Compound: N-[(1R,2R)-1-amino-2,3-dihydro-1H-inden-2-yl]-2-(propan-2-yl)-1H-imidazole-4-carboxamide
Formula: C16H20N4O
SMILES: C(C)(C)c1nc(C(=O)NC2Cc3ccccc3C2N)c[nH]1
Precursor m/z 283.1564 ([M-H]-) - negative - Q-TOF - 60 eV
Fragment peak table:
mz:
93.046; 94.056; 109.076; 118.042; 119.049
rel. int.:
17.0; 38.9; 100.0; 13.2; 14.8
CCS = 176.5
